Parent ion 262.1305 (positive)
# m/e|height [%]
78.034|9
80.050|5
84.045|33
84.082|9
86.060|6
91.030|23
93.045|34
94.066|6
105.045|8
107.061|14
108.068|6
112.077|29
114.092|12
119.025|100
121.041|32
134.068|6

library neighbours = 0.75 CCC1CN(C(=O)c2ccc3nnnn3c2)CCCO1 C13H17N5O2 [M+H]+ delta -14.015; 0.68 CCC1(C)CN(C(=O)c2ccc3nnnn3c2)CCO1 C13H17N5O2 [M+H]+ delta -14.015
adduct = [M+H]+
candidate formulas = C12H15N5O2 (+2.5 ppm), C12H23NOS2 (+4.3 ppm), C9H19ClF3N3 (+4.8 ppm), C7H15F4N5O (+7.5 ppm), C11H19NO6 (+7.6 ppm); 11 CHNOPSFCl formulas within 10 ppm
formula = C12H15N5O2
smiles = C1CCN(C(=O)c2ccc3nnnn3c2)CC(C)O1
instrument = Bruker timsTOF Pro 2
collision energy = 40 eV
ccs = 162.6
